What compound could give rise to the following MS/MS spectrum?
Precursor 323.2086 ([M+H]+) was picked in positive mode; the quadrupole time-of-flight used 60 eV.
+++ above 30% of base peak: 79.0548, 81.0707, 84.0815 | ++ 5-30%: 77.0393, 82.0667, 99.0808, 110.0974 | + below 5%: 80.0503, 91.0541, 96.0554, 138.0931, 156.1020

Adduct [M+H]+ -> M = 323.2086 - 1.0073 = 322.2013 Da
Accurate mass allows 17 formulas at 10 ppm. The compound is C16H26N4O3 (+2.6 ppm, 6 rings plus double bonds).
Fragment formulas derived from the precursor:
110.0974 C7H12N+, loss of C9H15N3O3
99.0808 C6H11O+, loss of C10H16N4O2
84.0815 C5H10N+, loss of C11H17N3O3; tetrahydropyridinium (piperidine type)
82.0667 C5H8N+, loss of C11H19N3O3
81.0707 C6H9+, loss of C10H18N4O3
79.0548 C6H7+, loss of C10H20N4O3
77.0393 C6H5+, loss of C10H22N4O3
Matched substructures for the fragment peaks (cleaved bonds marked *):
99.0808 *CC1CCCCO1
84.0815 *C1CCCN(*)C1
82.0667 *C1CCCN(*)C1
Structure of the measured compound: 2-[(oxan-2-yl)methoxy]-1-[3-(1H-1,2,4-triazol-1-yl)piperidin-1-yl]propan-1-one, C16H26N4O3, CC(OCC1CCCCO1)C(=O)N1CCCC(n2cncn2)C1.
